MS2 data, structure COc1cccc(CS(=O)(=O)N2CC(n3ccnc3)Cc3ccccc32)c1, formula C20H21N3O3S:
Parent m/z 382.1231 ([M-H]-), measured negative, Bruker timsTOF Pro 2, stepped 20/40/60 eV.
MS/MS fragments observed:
67.0308 70
92.0275 11
107.0504 51
120.0578 10
151.0400 86
183.0114 90
184.0190 42
185.0276 45
198.1033 100
317.1538 8
318.1614 25
382.1236 15
